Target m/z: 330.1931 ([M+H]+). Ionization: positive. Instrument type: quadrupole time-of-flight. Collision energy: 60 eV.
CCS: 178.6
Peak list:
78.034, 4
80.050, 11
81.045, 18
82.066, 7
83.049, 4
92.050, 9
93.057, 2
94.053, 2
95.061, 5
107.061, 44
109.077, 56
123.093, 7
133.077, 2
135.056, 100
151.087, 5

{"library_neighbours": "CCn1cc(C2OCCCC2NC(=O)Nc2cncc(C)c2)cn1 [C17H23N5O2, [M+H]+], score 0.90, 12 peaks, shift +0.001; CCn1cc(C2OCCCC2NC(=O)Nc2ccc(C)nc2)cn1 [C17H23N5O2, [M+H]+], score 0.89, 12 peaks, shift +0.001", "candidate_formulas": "C14H24FN5O3 (-1.5 ppm), C17H23N5O2 (+2.0 ppm), C13H28FNO7 (+2.6 ppm), C13H29ClFN3O3 (-7.1 ppm); 26 CHNOPSFCl formulas within 10 ppm", "formula": "C17H23N5O2", "smiles": "CCn1cc(C2OCCCC2NC(=O)Nc2cnccc2C)cn1"}
